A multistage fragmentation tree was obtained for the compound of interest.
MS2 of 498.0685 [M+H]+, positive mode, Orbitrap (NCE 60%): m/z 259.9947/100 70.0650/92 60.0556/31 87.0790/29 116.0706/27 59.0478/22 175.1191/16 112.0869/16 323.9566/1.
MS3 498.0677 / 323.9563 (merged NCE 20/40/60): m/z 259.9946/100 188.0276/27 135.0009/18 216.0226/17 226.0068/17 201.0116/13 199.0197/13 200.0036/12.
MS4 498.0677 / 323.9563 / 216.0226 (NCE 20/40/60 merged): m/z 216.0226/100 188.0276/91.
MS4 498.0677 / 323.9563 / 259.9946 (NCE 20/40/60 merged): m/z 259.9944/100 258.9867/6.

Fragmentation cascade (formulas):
C17H20N7O5S3+, minus C6H14N4O2 gives C11H6N3O3S3+
Q: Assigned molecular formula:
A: C17H19N7O5S3
Q: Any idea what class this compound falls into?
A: Amino acids, peptides, and analogues
Q: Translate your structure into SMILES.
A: NC(N)=NCCCC(NC(=O)c1sccc1NS(=O)(=O)c1cccc2nsnc12)C(=O)O
